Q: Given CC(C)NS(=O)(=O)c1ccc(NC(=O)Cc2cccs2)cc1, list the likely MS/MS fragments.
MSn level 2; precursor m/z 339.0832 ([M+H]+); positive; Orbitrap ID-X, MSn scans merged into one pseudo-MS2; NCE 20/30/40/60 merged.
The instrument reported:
#Product m/z,relative abundance
280.0101,1.00
97.0106,0.70
216.0480,0.68
297.0366,0.58
99.0262,0.31
108.0443,0.31
80.0494,0.28
